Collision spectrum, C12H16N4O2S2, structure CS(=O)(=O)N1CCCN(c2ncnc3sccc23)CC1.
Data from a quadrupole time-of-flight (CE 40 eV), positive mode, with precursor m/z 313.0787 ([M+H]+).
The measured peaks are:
Strong (over 30%): 164.028 [C7H6N3S+], 179.051, 313.079 [C12H17N4O2S2+]. Medium (5 to 30%): 136.009 [C6H4N2S+], 152.028 [C6H6N3S+], 178.044 [C8H8N3S+], 192.059 [C9H10N3S+], 206.074 [C10H12N3S+].
